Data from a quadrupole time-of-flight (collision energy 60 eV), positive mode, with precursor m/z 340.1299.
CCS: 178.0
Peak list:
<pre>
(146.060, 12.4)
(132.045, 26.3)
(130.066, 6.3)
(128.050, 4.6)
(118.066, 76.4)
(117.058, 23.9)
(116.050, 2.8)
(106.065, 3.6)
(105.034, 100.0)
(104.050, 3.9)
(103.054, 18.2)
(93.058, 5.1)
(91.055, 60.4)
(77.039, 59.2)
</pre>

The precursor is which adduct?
[M+H]+
Which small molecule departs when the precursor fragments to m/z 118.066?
C10H10N2O4
What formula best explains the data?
C18H17N3O4
Compute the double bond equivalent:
12
Elucidated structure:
O=C(OCc1nnc(-c2ccccc2)o1)c1ccccc1NCCO
Which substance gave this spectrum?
(5-phenyl-1,3,4-oxadiazol-2-yl)methyl 2-[(2-hydroxyethyl)amino]benzoate
